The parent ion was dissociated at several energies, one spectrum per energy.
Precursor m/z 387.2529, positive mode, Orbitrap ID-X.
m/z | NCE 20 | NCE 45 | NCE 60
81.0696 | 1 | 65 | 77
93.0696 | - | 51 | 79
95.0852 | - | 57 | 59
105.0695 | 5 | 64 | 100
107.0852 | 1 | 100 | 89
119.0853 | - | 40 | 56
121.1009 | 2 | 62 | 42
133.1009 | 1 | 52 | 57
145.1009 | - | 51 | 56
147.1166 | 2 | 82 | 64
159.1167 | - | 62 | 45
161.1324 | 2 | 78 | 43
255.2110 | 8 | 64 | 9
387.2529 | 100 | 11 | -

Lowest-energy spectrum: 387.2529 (C24H35O4+) on top. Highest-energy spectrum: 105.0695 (C8H9+) on top.
- Which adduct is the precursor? [M+H]+
- Formula: C24H34O4
- Superclass/class: Steroids and steroid derivatives / Steroid lactones
- How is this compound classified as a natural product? Terpenoids / Steroids
- What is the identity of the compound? bufalin
- In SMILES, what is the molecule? CC12CCC(O)CC1CCC1C2CCC2(C)C(c3ccc(=O)oc3)CCC12O
